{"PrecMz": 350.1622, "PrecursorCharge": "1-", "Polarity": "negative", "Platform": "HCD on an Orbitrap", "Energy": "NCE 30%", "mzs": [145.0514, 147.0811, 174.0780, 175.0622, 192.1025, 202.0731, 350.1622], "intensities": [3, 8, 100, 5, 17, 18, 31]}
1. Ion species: [M-H]-
2. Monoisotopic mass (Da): 351.1695
3. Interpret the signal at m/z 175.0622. C8H7N4O-
4. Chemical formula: C19H21N5O2
5. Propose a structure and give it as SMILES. CC(O)(CCc1ccccc1)C(=O)NCc1nc(-c2ccccn2)n[nH]1
